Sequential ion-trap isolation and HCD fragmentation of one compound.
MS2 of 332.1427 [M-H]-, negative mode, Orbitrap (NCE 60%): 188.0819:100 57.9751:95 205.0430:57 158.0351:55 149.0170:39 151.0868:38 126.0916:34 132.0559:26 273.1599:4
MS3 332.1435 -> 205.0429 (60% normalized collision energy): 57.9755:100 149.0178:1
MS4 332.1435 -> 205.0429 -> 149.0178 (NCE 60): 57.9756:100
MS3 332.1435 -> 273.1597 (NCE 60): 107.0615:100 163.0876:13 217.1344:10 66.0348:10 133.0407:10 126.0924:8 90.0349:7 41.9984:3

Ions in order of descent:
C17H22N3O2S- -(C7H13NO)-> C10H9N2OS- -(C3H4O)-> C7H5N2S-
C17H22N3O2S- -(CHNS)-> C16H21N2O2-
Which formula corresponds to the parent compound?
C17H23N3O2S
Translate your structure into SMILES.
CCC(=O)Nc1cccc(NC(=S)NC(=O)C2CCCCC2)c1
